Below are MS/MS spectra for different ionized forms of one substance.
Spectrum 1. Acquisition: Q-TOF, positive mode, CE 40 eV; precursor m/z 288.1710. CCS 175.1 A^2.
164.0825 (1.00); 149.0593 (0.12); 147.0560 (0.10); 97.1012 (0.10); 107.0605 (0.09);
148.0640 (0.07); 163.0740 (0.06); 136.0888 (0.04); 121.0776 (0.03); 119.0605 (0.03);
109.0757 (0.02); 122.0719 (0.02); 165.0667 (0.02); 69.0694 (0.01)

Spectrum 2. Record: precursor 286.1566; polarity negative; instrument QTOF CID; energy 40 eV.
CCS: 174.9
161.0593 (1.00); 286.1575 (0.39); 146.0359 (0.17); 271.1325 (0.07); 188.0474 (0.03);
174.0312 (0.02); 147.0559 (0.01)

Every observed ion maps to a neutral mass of 287.1637 from 288.1710 as [M+H]+, 287.1639 from 286.1566 as [M-H]-.
What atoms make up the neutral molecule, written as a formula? C16H21N3O2. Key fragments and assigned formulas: from the [M-H]- precursor, 271.1325 C15H17N3O2-; 188.0474 C9H6N3O2-; 146.0359 C7H4N3O-. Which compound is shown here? N-(3-methyl-2-oxo-2,3-dihydro-1H-1,3-benzodiazol-5-yl)cycloheptanecarboxamide. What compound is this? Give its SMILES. Cn1c(=O)[nH]c2ccc(NC(=O)C3CCCCCC3)cc21.
